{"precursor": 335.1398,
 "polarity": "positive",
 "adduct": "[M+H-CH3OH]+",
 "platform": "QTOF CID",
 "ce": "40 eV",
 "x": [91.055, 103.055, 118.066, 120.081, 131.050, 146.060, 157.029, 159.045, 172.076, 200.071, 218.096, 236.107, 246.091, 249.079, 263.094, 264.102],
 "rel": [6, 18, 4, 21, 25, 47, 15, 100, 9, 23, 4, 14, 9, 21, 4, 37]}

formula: C21H22N2O4
smiles: COCc1c(C(=O)N(C)CC(=O)Nc2ccc(C)cc2)oc2ccccc12
